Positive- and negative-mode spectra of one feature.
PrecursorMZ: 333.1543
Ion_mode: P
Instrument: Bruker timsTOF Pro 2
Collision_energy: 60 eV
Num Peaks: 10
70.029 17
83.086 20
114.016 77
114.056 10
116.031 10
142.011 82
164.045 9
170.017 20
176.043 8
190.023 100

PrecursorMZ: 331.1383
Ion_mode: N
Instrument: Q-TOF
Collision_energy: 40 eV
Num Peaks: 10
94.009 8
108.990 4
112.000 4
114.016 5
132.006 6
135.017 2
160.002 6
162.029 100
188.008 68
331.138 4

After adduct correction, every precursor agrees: 332.1470 from 333.1543 as [M+H]+, 332.1456 from 331.1383 as [M-H]-.
Formula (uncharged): C14H19F3N4O2
Interpreted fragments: from the [M-H]- precursor, 188.008 C6HF3N3O-; 162.029 C5H3F3N3-; 132.006 C5HF3N-; 114.016 C5H2F2N-; 112.000 C5F2N-
Compound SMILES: CC(C)(C)C1CN(C(=O)Nc2ccc(C(F)(F)F)nn2)CCO1
